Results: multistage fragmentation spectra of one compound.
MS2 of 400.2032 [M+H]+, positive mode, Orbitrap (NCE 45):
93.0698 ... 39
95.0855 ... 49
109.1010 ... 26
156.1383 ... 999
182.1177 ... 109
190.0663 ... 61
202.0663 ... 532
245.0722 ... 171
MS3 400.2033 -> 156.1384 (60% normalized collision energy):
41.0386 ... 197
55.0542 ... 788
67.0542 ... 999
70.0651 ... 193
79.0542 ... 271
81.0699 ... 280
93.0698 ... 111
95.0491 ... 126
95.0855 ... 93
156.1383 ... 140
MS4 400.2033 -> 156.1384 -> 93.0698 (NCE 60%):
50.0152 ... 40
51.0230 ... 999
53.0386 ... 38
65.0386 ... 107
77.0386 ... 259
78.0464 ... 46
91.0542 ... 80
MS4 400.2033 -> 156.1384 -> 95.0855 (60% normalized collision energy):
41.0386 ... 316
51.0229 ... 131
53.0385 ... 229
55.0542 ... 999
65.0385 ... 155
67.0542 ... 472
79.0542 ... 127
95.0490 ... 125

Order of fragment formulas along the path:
C22H27FN3O3+ -(C13H9FN2O2)-> C9H18NO+ -(C2H9NO)-> C7H9+
C22H27FN3O3+ -(C13H9FN2O2)-> C9H18NO+ -(C2H7NO)-> C7H11+
What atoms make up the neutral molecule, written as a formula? C22H26FN3O3. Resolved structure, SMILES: O=C(NCc1ccc(Oc2cccnc2)c(F)c1)N1CCC(C2CCOCC2)C1.
